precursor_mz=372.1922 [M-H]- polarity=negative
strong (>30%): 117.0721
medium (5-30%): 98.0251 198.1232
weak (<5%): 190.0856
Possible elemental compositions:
C20H27N3O4 (-1.8 ppm), C11H23F4N9O (+8.9 ppm), C15H27N5O6 (+9.0 ppm); 53 CHNOPSFCl formulas within 10 ppm
What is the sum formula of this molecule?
C20H27N3O4
Main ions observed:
198.1232 C9H16N3O2-, 117.0721 C9H9-, 98.0251 C4H4NO2-
Connectivity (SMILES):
CN(C)CCN1CC(C(=O)N2CC(C(=O)O)C(c3ccccc3)C2)CC1=O
Instrument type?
Bruker timsTOF Pro 2
Energy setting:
40 eV
CCS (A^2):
194.1
